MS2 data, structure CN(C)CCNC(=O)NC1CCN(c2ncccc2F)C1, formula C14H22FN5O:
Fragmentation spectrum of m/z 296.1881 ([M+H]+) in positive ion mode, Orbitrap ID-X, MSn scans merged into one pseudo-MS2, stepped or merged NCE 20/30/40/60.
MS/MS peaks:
strong (>30%): 182.109 [C9H13FN3+] 165.082 [C9H10FN2+] 115.087 [C5H11N2O+] 72.081 [C4H10N+]
medium (5-30%): 296.189 [C14H23FN5O+] 251.130 [C12H16FN4O+] 208.088 [C10H11FN3O+] 114.035 89.107 [C4H13N2+] 70.065 [C4H8N+] 44.050 [C2H6N+] 42.034 [C2H4N+]
